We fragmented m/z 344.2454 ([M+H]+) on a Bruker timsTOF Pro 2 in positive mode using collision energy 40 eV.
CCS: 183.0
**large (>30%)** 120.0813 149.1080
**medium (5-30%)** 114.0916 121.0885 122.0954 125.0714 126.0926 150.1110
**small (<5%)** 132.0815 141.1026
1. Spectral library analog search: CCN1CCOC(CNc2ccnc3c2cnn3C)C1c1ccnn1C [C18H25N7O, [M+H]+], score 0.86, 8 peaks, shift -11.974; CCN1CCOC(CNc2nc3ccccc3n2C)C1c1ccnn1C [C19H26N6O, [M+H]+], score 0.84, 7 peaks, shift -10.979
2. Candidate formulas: C16H30FN5O2 (-0.7 ppm), C11H31ClFN9 (+1.8 ppm), C17H34N3O2P (-2.2 ppm), C19H29N5O (+2.7 ppm), C14H29F4N5 (+6.5 ppm); 10 CHNOPSFCl formulas within 10 ppm
3. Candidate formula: C19H29N5O
4. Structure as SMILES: CCN1CCOC(CNC(C)c2cncc(C)c2)C1c1nccn1C
5. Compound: {[(2S,3S)-4-ethyl-3-(1-methyl-1H-imidazol-2-yl)morpholin-2-yl]methyl}[1-(5-methylpyridin-3-yl)ethyl]amine
